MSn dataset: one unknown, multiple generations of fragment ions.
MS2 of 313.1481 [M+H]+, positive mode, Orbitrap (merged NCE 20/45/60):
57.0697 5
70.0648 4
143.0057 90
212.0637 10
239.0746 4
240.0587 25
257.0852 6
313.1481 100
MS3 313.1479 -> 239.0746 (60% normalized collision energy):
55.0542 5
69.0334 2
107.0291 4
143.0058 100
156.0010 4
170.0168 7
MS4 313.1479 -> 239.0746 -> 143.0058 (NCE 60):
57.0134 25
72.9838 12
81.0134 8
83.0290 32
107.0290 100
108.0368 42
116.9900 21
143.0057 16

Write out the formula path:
C16H23ClFN2O+ -(C4H10O)-> C12H13ClFN2+ -(C5H8N2)-> C7H5ClF+
- Composition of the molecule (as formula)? C16H22ClFN2O
- Resolved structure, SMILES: CC(C)(C)NC(=O)C1CCN(Cc2c(F)cccc2Cl)C1
